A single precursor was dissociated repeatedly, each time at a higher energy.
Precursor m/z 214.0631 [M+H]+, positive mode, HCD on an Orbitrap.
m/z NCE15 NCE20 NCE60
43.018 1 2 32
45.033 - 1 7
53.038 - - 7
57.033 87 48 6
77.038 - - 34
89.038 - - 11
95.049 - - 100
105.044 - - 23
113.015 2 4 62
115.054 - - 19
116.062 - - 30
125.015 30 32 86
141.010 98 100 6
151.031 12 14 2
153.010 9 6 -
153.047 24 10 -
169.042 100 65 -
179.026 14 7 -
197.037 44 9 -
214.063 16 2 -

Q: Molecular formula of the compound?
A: C10H12ClNO2
Q: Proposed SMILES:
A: CCC(N)(C(=O)O)c1cccc(Cl)c1
Q: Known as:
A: 2-amino-2-(3-chlorophenyl)butanoic acid
